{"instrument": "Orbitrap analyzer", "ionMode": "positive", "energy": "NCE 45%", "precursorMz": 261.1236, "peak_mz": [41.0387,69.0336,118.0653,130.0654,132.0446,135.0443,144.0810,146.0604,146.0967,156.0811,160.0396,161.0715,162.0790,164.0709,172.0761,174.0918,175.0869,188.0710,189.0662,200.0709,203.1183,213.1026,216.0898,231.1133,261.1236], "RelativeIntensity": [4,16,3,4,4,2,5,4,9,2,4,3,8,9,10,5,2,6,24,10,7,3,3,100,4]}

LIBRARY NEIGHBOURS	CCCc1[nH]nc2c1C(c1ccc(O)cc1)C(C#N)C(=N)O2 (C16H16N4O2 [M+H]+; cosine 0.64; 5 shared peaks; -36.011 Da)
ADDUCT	[M+H]+
FORMULA	C14H16N2O3
FRAGMENTS	231.1133 C13H15N2O2+; 200.0709 C12H10NO2+; 189.0662 C10H9N2O2+; 172.0761 C11H10NO+; 69.0336 C4H5O+
GROUPS	amide, lactam, benzene ring
SMILES	CN1Cc2c(NC(=O)C3(C)COC3)cccc2C1=O
